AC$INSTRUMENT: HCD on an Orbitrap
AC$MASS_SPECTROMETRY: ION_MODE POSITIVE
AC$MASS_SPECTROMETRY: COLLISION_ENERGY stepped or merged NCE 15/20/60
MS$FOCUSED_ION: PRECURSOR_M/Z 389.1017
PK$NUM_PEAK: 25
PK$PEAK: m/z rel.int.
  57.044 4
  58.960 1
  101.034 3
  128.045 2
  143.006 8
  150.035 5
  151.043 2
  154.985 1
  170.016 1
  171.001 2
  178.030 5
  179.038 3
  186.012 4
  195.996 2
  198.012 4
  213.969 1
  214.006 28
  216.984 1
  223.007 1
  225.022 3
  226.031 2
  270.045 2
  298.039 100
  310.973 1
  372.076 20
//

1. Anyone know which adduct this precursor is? [M+NH4]+
2. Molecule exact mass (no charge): 371.0684
3. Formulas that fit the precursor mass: C15H17NO8S (+1.0 ppm), C17H14FN5S2 (+1.1 ppm), C9H16ClFN7O4P (+1.3 ppm), C15H15ClFN3O5 (-1.5 ppm), C12H16ClF2N3O6 (-4.6 ppm); 67 CHNOPSFCl formulas within 5 ppm
4. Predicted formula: C15H15ClFN3O5
5. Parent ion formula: C15H19ClFN4O5+
6. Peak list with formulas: 372.076 C15H16ClFN3O5+; 298.039 C12H10ClFN3O3+; 143.006 C7H5ClF+
7. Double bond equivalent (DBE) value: 9
8. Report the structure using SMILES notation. CCOC(=O)C(C)Oc1cc(-n2c(=O)cnn(C)c2=O)c(F)cc1Cl
